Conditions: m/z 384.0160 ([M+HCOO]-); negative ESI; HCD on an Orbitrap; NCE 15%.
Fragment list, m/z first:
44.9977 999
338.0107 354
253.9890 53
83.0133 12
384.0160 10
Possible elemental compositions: C14H11Cl2N3O3 (+0.1 ppm), C11H7F2N7S2 (+1.6 ppm), C18H10FNOS2 (-2.9 ppm), C8H12Cl2N7O2P (+3.2 ppm), C8H5F4N7O2S (+4.8 ppm); 56 CHNOPSFCl formulas within 5 ppm. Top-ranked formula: C14H11Cl2N3O3. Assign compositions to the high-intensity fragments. 338.0107 C14H10Cl2N3O3-; 253.9890 C10H6Cl2N3O-; 44.9977 CHO2-. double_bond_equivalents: 10. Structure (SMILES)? O=C1CC(NC(=O)c2cn(-c3ccc(Cl)c(Cl)c3)cn2)CO1.
